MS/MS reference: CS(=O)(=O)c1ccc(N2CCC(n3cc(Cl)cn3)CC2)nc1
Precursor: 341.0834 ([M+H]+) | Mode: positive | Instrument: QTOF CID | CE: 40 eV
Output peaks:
106.0536 , 45
132.0688 , 23
160.1002 , 92
185.0387 , 999
211.0542 , 181
239.0852 , 182
